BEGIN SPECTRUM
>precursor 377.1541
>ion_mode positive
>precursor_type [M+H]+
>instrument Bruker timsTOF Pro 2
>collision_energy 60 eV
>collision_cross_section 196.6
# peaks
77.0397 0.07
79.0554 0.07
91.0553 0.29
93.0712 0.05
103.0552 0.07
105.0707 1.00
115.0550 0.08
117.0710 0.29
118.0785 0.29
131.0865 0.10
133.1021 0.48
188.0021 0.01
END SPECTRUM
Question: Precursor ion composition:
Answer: C19H25N2O4S+
Question: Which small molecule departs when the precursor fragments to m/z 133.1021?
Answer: C9H12N2O4S
Question: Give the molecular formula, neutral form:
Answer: C19H24N2O4S
Question: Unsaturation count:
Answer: 9
Question: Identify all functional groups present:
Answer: amide; sulfonamide; benzene ring; furan
Question: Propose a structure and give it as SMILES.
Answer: CNS(=O)(=O)c1cc(C(=O)N(Cc2ccc(C(C)C)cc2)C2CC2)co1
